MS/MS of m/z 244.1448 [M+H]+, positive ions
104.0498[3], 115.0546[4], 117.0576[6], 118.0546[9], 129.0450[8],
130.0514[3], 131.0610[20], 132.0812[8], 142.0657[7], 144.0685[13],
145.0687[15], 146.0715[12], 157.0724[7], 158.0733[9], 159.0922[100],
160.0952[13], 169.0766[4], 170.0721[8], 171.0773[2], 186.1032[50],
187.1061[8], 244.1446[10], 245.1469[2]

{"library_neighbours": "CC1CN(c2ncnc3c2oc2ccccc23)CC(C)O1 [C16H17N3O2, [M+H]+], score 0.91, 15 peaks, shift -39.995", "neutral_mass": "243.1372", "candidate_formulas": "C6H19ClFN7 (+0.3 ppm), C14H17N3O (+1.5 ppm), C8H19F2N3O3 (-7.9 ppm); 8 CHNOPSFCl formulas within 10 ppm", "formula": "C14H17N3O", "rdbe": "8", "smiles": "CC1CN(c2ncnc3ccccc23)C(C)CO1", "name": "4-(2,5-dimethylmorpholin-4-yl)quinazoline", "instrument": "Bruker timsTOF Pro 2", "collision_energy": "40 eV", "ccs": "153.6"}
